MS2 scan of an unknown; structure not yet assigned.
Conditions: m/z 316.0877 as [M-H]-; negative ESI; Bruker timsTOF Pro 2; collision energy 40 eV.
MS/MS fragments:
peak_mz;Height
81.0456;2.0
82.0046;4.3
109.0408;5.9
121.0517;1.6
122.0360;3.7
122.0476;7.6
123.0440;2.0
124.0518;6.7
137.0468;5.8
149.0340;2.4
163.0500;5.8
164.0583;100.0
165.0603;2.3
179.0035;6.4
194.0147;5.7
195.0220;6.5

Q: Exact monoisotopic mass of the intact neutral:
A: 317.0946
Q: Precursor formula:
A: C14H14N5O2S-
Q: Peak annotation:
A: 194.0147 C6H4N5OS-; 179.0035 C6H3N4OS-; 164.0583 C6H6N5O-; 137.0468 C5H5N4O-; 122.0476 C4H4N5-
Q: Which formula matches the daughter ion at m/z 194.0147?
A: C6H4N5OS-
Q: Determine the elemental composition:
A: C14H15N5O2S
Q: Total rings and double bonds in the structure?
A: 10
Q: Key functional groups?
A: methoxy, aniline nitrogen, thioether, benzene ring, pyrimidine
Q: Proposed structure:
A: COc1cccc(CSCc2cc(=O)n3nc(N)[nH]c3n2)c1
